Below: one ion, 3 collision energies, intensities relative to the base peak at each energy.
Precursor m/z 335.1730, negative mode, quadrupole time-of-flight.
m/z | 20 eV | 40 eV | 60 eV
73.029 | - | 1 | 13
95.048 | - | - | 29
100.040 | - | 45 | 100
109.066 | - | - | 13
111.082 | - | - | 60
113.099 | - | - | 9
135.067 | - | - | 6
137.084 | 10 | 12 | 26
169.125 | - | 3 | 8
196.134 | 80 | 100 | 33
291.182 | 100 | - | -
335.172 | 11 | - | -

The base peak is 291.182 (C15H23N4O2-) when the collision energy is low and 100.040 (C4H6NO2-) when it is high.
{"adduct": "[M-H]-", "formula": "C16H24N4O4", "smiles": "Cc1nnc2n1CC(C(=O)O)N(C(=O)COC1CCCCC1C)C2"}
